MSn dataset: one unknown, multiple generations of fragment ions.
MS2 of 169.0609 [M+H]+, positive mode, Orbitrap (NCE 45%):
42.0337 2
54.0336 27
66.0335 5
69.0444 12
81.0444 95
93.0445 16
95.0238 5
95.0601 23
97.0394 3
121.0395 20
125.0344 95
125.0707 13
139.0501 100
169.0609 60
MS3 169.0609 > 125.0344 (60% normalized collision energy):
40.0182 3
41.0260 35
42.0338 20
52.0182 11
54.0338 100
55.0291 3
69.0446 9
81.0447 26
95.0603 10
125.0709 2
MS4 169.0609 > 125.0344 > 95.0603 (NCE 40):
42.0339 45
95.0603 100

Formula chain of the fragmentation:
C7H9N2O3+ -(C2H4O)-> C5H5N2O2+
Identify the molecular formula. C7H8N2O3
SMILES: n12c(C(=O)O)cnc1COCC2
